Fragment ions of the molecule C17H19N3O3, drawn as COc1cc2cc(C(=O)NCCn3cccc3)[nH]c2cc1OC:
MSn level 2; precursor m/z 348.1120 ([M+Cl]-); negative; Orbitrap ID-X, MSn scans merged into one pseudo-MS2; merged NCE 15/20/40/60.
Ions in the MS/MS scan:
64.0192  3;
66.0348  15;
90.0349  3;
118.0299  86;
132.0456  4;
146.0247  100;
160.0403  13;
161.0481  14;
187.0512  5;
215.0460  4;
230.0695  4;
254.0933  16;
268.1089  3;
282.0882  87;
296.1039  11;
297.1117  21;
312.1352  76;
348.1125  5
